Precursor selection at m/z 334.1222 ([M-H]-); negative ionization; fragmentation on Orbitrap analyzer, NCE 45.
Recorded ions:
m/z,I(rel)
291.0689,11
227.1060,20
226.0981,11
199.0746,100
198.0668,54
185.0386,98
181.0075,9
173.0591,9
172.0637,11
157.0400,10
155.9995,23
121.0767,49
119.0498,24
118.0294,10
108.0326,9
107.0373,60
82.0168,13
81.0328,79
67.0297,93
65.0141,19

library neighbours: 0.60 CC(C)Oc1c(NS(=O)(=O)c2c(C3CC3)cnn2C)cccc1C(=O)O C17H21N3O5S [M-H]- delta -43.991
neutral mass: 335.1304
candidate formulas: C17H14FN7 (0.0 ppm), C10H24Cl2FN5O2 (+1.1 ppm), C15H23ClFNO4 (-1.5 ppm), C16H21N3O3S (-2.6 ppm); 31 CHNOPSFCl formulas within 5 ppm
formula: C16H21N3O3S
fragments: 185.0386 C7H9N2O2S-, 107.0373 C6H5NO-, 67.0297 C3H3N2-
groups: aniline nitrogen; sulfonamide; benzene ring; pyrazole
smiles: C1CCC1n1nccc1S(=O)(=O)Nc1ccccc1OC(C)C
